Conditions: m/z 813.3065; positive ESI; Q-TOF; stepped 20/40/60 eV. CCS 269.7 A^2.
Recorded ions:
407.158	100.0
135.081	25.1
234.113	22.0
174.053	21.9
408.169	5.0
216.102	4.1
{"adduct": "[2M+H]+", "formula": "C21H21F3N2O3", "smiles": "COc1ccc(CCNC(=O)C2CC(=O)N(c3cccc(C(F)(F)F)c3)C2)cc1", "name": "N-[2-(4-methoxyphenyl)ethyl]-5-oxo-1-[3-(trifluoromethyl)phenyl]pyrrolidine-3-carboxamide"}
